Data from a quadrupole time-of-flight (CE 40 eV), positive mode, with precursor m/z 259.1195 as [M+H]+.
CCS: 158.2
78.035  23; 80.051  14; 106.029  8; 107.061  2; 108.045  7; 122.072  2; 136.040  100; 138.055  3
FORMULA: C13H14N4O2
FRAGMENTS: 136.040 C7H6NO2+; 80.051 C5H6N+; 78.035 C5H4N+
SMILES: COc1ncccc1C(=O)N1CCc2[nH]ncc2C1
